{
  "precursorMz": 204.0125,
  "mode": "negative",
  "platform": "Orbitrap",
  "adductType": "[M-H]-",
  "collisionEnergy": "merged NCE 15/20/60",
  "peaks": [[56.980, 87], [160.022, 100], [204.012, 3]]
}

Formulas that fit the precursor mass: C10H7NO2S (+0.1 ppm), C4H6F3NO5 (-0.1 ppm), C5H8ClN5S (+4.3 ppm), C5H10F3NS2 (-4.4 ppm); 5 CHNOPSFCl formulas within 5 ppm
Write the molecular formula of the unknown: C10H7NO2S
Which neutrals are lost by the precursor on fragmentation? CO2 (carbon dioxide) to 160.022
What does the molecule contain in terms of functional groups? carboxylic acid, benzene ring, thiazole
Structure, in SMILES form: O=C(O)c1cnc(-c2ccccc2)s1
